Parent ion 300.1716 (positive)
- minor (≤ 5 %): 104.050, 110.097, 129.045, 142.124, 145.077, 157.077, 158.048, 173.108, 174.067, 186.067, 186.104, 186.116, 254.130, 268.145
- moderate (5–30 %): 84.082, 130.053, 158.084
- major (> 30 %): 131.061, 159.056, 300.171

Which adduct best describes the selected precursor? [M+H]+. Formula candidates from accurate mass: C12H24F3N3S (+0.1 ppm), C16H26ClNO2 (-3.0 ppm), C17H21N3O2 (+3.2 ppm), C12H27FNO4P (-6.2 ppm); 22 CHNOPSFCl formulas within 10 ppm. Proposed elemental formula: C17H21N3O2. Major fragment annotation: 268.145 C16H18N3O+, 174.067 C9H8N3O+, 159.056 C9H7N2O+, 142.124 C8H16NO+, 131.061 C8H7N2+, 130.053 C8H6N2+, 110.097 C7H12N+, 84.082 C5H10N+. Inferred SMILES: O=C(c1cnc2cnccc2c1)N1CCC(OC)C(C)(C)C1. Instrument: Bruker timsTOF Pro 2. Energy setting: 40 eV. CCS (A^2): 179.2.
